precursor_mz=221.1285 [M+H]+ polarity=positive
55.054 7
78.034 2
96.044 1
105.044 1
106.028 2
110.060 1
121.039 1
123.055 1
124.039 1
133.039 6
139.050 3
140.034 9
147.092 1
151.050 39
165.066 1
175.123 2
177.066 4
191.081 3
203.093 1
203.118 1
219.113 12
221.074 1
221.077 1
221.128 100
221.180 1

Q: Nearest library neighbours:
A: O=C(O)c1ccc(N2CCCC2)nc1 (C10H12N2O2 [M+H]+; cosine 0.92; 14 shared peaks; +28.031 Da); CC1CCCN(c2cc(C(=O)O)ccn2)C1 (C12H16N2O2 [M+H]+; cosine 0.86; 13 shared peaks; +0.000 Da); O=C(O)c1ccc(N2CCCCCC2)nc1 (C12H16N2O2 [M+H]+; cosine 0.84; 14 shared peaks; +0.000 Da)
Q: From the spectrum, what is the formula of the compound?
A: C12H16N2O2
Q: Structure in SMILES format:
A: C(=O)(O)c1ccc(N2CCC(C)CC2)nc1
Q: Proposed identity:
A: 6-(4-methylpiperidin-1-yl)pyridine-3-carboxylic acid
Q: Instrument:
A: Orbitrap ID-X
Q: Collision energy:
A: NCE 20/45/60 merged
